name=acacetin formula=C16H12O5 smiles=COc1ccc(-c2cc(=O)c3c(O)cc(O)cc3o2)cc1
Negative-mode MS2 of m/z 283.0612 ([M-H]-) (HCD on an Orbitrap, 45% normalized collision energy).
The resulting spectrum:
151.0033 <2>
239.0342 <4>
240.0420 <5>
268.0366 <100>
